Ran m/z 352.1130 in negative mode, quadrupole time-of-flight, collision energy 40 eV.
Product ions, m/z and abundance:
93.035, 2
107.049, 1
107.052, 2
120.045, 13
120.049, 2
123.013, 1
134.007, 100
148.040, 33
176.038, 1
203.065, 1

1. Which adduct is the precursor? [M-H]-
2. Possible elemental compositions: C19H19N3O2S (+1.4 ppm), C12H19F3N5O2P (-7.3 ppm), C14H17F2N7S (-8.9 ppm), C16H20F5NS (-9.6 ppm); 80 CHNOPSFCl formulas within 10 ppm
3. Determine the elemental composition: C19H19N3O2S
4. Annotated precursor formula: C19H18N3O2S-
5. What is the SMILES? s1c(C2CCCN2C(=O)NCc2cccc(O)c2)nc2ccccc12
